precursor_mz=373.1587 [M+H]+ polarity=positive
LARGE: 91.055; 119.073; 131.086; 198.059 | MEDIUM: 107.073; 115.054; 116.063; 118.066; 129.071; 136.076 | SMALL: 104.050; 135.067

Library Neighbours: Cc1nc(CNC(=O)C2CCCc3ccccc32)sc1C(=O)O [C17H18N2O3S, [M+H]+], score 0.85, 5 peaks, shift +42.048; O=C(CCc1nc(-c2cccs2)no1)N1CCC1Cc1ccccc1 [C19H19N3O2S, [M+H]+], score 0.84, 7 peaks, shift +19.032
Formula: C20H24N2O3S
Fragments: 198.059 C9H12NO2S+, 131.086 C10H11+, 129.071 C10H9+, 119.073 C8H9N+, 118.066 C8H8N+, 116.063 C9H8+, 107.073 C7H9N+, 91.055 C7H7+
Diagnostic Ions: 91.055 = benzyl/tropylium
Groups: amide; sulfone; aniline nitrogen; benzene ring
Smiles: Cc1ccc(S(C)(=O)=O)cc1NCC(=O)NC1CCCc2ccccc21
Instrument: Bruker timsTOF Pro 2
Collision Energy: 60 eV
Ccs: 186.6
